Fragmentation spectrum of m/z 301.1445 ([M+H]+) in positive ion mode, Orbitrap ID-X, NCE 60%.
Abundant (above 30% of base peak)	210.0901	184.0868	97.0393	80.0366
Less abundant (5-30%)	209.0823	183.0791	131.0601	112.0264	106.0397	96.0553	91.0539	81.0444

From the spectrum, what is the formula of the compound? C19H16N4
Contained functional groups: aniline nitrogen; benzene ring; imidazole; pyrimidine
Connectivity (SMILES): c1ccc(CNc2c(-c3ccccc3)nc3ncccn23)cc1
